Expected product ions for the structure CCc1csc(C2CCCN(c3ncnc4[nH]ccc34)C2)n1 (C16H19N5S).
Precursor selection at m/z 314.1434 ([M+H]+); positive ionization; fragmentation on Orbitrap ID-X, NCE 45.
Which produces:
135.066   0.083 | 147.066   0.045 | 154.068   0.023 | 165.061   0.127 | 180.084   1.000 | 201.113   0.265 | 314.143   0.027
